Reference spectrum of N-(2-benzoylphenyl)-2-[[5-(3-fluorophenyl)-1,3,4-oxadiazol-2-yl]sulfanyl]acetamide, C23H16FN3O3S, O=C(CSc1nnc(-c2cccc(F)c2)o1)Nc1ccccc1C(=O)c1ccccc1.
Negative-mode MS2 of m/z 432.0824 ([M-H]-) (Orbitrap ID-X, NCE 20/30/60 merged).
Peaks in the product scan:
-----
[41.9981, 32]
[57.9751, 91]
[107.0295, 9]
[115.9809, 48]
[135.0362, 13]
[139.0196, 46]
[163.0307, 52]
[178.0419, 71]
[179.0259, 11]
[195.0032, 100]
[209.0427, 9]
[213.0375, 11]
[221.0713, 67]
[295.0553, 10]
[358.1000, 43]
[432.0819, 36]
-----
